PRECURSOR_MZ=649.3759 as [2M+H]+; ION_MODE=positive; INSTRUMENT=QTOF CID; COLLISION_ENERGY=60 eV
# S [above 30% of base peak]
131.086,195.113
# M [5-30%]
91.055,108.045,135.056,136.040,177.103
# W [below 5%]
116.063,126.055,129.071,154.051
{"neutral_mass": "324.1838", "precursor_ion": "C40H49N4O4+", "fragments": "195.113 C10H15N2O2+, 135.056 C7H7N2O+, 131.086 C10H11+", "diagnostic_ions": "91.055 = benzyl/tropylium", "formula": "C20H24N2O2", "rdbe": "10", "groups": "amide; benzene ring; pyridine", "smiles": "CCCN(C(=O)c1cc(C)cc(O)n1)C1CCc2ccccc2C1"}
